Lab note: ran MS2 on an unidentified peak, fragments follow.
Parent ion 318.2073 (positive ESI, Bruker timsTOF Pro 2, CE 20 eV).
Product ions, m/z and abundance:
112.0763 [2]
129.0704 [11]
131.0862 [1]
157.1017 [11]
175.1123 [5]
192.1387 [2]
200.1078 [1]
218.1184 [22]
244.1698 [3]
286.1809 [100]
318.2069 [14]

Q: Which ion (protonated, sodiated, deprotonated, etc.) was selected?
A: [M+H]+
Q: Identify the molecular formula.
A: C19H27NO3
Q: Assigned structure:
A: COC1(CC(=O)NCC2(c3ccccc3)CCOCC2)CCC1
